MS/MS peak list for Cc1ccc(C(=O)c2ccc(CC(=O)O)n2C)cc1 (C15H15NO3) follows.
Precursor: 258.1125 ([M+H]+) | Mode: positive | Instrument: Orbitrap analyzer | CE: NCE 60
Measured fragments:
65.0382|11 "C5H5+"
91.0538|100 "C7H7+"
93.0568|4 "C6H7N+"
109.0644|41
119.0487|60 "C8H7O+"
166.0495|4 "C8H8NO3+"
